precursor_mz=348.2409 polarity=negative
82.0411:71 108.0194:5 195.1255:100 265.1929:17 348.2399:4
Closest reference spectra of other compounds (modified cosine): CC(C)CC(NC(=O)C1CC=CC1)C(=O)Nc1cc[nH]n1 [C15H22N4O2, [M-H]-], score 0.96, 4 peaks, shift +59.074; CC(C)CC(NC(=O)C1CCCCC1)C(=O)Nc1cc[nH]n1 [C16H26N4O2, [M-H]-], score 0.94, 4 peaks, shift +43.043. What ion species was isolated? [M-H]-. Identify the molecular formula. C18H31N5O2. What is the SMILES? CC(C)CC(NC(=O)C1CCN(CC(C)C)C1)C(=O)Nc1cc[nH]n1. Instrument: Bruker timsTOF Pro 2. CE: 40 eV. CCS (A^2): 196.5.
